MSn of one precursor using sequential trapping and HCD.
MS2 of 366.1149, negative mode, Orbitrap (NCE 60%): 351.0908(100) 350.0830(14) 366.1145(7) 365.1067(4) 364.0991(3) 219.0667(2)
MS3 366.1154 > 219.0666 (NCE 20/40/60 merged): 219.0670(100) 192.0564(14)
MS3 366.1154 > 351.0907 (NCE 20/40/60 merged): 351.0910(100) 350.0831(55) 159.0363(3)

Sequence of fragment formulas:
C22H13FN5- -(C9H6FN)-> C13H7N4-
C22H13FN5- -(CH3)-> C21H10FN5-
What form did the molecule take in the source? [M-H]-. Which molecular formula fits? C22H14FN5. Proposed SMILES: Cc1[nH]c2ccc(F)cc2c1-c1nc2c3cccnc3c3ncccc3c2[nH]1.
